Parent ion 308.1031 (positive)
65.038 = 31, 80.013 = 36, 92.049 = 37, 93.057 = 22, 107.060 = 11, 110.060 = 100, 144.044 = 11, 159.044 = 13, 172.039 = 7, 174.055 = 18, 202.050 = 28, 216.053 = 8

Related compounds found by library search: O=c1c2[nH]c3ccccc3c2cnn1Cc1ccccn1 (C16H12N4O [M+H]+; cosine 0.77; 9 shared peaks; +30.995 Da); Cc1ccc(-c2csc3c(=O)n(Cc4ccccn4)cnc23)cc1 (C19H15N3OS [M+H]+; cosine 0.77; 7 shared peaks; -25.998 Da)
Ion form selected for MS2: [M+H]+
Give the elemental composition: C17H13N3O3
Which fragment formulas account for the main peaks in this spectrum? 216.053 C11H8N2O3+, 93.057 C6H7N+, 92.049 C6H6N+, 80.013 C4H2NO+, 65.038 C5H5+
Candidate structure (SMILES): O=c1ccc(-c2ccc3c(c2)OCO3)nn1Cc1cccnc1
Instrument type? Orbitrap ID-X
Energy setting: NCE 60
